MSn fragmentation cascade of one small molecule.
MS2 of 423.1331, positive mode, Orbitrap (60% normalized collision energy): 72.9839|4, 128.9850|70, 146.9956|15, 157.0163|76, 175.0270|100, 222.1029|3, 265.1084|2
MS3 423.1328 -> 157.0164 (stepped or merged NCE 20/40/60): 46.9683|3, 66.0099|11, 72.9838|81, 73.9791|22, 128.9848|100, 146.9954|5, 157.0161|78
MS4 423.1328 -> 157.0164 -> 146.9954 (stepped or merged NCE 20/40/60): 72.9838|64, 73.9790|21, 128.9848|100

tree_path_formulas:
C21H20ClN6O2+ -(C15H14N4O)-> C6H6ClN2O+
Q: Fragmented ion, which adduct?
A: [M+H]+
Q: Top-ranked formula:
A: C21H19ClN6O2
Q: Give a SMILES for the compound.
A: CCn1cc(Cl)c(C(=O)N2CCc3c(nc4cc(-c5ccccc5)[nH]n4c3=O)C2)n1
